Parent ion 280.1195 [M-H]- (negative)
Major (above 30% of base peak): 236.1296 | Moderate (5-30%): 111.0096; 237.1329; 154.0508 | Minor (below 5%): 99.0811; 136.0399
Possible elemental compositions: C14H19NO5 (+1.6 ppm), C12H21F2NO2S (+2.4 ppm), C7H16F5N5O (-2.6 ppm), C8H20N5O4P (+5.3 ppm), C14H20ClN3O (-9.7 ppm); 15 CHNOPSFCl formulas within 10 ppm
Give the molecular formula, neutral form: C14H19NO5
Key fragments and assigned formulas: 236.1296 C13H18NO3-, 154.0508 C7H8NO3-, 111.0096 C5H3O3-, 99.0811 C6H11O-
Detected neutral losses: CO2 (carbon dioxide) to 236.1296
Structure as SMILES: CC(C)CC1COCCN1C(=O)c1ccc(C(=O)O)o1
Instrument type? Bruker timsTOF Pro 2
CE: 20 eV
Collision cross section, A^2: 169.8
